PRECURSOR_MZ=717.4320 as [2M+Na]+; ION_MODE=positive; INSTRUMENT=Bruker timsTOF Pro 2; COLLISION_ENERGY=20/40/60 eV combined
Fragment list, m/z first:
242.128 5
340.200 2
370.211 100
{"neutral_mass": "347.2209", "formula": "C19H29N3O3", "fragments": "370.211 C19H29N3NaO3+, 242.128 C14H16N3O+", "groups": "amide; alcohol; pyrrolidine", "smiles": "CCC(CC)(CO)C(=O)N1CC2CCCC2(c2nnc(C3CC3)o2)C1"}
